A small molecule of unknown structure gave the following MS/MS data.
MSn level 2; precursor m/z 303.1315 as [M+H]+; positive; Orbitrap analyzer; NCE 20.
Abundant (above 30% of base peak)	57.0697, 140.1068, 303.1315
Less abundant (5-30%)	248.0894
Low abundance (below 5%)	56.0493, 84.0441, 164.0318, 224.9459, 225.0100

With [M+H]+ as the ion type, we get M = 303.1315 - 1.0073 = 302.1242.
The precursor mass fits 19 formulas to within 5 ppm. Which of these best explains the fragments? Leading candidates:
C14H17F3N2O2 0.0 ppm, 98%
C12H14N8O2 +0.8 ppm, 98%
C12H22N4OS2 +2.4 ppm, 98%
C9H15FN8O3 -2.9 ppm, 87%
C10H24FN2O3PS +4.3 ppm, 95%
Coverage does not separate C14H17F3N2O2 from C12H14N8O2; the formula is C14H17F3N2O2 (0.0 ppm, RDBE 6).
What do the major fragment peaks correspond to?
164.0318 C6H5F3NO+, loss of C8H13NO
140.1068 C8H14NO+, loss of C6H4F3NO
57.0697 C4H9+, loss of C10H9F3N2O2; butyl cation
Substructures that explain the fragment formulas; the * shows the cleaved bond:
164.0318 *Oc1ccnc(C(F)(F)F)c1
140.1068 *C1CN(C(=O)C(C)(C)C)C1
57.0697 *C(C)(C)C
Our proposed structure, CC(C)(C)C(=O)N1CC(Oc2ccnc(C(F)(F)F)c2)C1, matches the formula C14H17F3N2O2.
